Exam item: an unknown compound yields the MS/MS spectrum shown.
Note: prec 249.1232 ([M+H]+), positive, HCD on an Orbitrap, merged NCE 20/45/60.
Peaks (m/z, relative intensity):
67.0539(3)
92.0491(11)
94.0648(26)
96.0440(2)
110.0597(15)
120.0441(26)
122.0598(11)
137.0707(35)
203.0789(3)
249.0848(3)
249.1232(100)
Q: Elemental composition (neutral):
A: C13H16N2O3
Q: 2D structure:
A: Cc1ccc(C(=O)NC2CCC(C(=O)O)C2)cn1
